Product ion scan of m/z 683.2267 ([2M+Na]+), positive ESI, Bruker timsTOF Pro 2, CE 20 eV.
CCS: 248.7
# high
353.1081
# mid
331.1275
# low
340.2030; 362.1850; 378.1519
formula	C18H16F2N2O2
